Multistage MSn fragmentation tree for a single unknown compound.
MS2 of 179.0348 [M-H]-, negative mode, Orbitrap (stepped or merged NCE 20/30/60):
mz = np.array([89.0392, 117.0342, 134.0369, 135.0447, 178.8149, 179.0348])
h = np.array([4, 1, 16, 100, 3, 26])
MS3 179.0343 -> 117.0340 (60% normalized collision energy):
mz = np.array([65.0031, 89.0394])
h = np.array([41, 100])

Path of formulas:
C9H7O4- -(CH2O3)-> C8H5O-
State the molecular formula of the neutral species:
C9H8O4
Putative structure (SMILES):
O=C(O)C=Cc1ccc(O)c(O)c1
What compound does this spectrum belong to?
caffeic acid
